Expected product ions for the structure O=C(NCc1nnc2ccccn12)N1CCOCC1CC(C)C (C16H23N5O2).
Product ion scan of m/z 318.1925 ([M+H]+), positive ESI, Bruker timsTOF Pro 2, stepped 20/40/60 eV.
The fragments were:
m/z 175.0618 100 C8H7N4O+; 132.0561 47 C7H6N3+; 318.1929 23 C16H24N5O2+; 144.1387 12 C8H18NO+; 93.0452 4 C5H5N2+; 78.0342 4 C5H4N+; 120.0561 4 C6H6N3+
Ion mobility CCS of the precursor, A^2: 178.9
